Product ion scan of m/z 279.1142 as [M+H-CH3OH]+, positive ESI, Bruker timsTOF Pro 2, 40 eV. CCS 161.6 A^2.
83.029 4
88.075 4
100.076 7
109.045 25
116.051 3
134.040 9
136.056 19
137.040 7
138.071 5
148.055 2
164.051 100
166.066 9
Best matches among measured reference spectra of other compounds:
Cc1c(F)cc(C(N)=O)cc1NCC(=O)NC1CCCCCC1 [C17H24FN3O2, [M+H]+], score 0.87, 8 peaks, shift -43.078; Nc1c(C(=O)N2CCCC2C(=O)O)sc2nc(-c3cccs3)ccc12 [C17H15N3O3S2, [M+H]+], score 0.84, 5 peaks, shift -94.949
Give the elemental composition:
C15H19FN2O4
Peak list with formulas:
166.066 C9H9FNO+, 164.051 C9H7FNO+, 138.071 C8H9FN+, 137.040 C8H6FO+, 136.056 C8H7FN+, 134.040 C8H5FN+, 109.045 C7H6F+, 100.076 C5H10NO+
Indicative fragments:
109.045 = fluorobenzyl, 100.076 = methylene-morpholinium
Structural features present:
ester, amide, methoxy, aniline nitrogen, benzene ring, morpholine, aryl fluoride
Please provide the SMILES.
COC(=O)c1cc(F)c(C)c(NCC(=O)N2CCOCC2)c1
